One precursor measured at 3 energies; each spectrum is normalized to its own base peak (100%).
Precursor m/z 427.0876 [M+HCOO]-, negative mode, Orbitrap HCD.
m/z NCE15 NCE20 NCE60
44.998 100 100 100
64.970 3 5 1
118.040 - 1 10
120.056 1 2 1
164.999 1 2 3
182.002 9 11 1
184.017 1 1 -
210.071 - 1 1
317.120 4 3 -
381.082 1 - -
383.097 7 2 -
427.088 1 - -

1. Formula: C19H15FN4O2S
2. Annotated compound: N-BENZYL-N-(3-FLUOROPHENYL)-[1,2,4]TRIAZOLO[4,3-A]PYRIDINE-6-SULFONAMIDE
3. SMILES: O=S(=O)(c1ccc2nncn2c1)N(Cc1ccccc1)c1cccc(F)c1
